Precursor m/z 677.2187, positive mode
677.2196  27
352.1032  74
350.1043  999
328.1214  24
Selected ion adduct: [2M+Na]+. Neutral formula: C15H21NO5S. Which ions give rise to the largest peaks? 350.1043 C15H21NNaO5S+. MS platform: Bruker timsTOF Pro 2. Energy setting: 20 eV. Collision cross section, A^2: 261.8.
